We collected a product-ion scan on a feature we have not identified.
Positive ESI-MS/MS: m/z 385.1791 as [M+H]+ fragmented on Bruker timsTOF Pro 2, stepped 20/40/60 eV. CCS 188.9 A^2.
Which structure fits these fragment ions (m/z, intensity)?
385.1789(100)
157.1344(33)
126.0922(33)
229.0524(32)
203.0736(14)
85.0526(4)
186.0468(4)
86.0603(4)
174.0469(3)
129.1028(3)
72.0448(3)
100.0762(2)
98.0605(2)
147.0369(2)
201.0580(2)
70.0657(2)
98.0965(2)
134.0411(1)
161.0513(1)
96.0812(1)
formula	C19H21FN6O2
smiles	CN(C(=O)Nc1ccn(-c2cccc(F)c2C#N)n1)C1CCN2CCOC1C2
